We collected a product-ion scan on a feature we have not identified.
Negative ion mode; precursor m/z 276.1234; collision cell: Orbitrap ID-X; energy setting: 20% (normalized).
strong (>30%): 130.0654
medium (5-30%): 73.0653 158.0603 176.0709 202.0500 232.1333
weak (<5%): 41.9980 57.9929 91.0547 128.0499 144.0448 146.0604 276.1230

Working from [M-H]-: M = 276.1234 + 1.0073 = 277.1307 Da.
Only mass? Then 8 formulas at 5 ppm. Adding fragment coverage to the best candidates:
C15H19NO4 -2.6 ppm, 100%
C8H16FN7O3 +2.9 ppm, 96%
C6H18F3N7S +3.7 ppm, 66%
The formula C15H19NO4 best accounts for the observed fragments, at -2.6 ppm and RDBE 7.
Fragment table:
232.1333 C14H18NO2-, loss of carbon dioxide (CO2)
202.0500 C11H8NO3-, loss of C4H10O
158.0603 C10H8NO-, loss of C5H10O3
130.0654 C9H8N-, loss of C6H10O4
73.0653 C4H9O-, loss of C11H9NO3
Candidate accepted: CC(C)(C)OC(=O)NC1(C(=O)O)CCc2ccccc21, C15H19NO4.
